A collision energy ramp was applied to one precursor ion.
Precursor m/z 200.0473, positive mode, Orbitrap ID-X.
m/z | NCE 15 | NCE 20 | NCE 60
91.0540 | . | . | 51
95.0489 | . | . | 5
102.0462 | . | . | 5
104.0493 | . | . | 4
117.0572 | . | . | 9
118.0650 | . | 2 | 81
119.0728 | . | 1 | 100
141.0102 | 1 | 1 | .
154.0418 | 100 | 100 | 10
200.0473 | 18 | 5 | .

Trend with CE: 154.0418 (C8H9ClN+) dominant early, 119.0728 (C8H9N+) dominant late.
ADDUCT: [M+H]+
FORMULA: C9H10ClNO2
SMILES: NC(Cc1ccccc1Cl)C(=O)O
